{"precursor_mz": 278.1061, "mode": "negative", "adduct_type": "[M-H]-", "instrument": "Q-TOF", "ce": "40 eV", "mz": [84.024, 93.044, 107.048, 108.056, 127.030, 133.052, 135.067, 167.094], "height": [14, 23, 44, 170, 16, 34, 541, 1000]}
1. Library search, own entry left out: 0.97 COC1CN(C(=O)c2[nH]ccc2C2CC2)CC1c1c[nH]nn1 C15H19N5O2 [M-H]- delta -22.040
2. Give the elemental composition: C12H14FN5O2
3. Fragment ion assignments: 167.094 C7H11N4O-; 135.067 C6H7N4-; 108.056 C5H6N3-
4. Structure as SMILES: COC1CN(C(=O)c2cc(F)c[nH]2)CC1c1c[nH]nn1
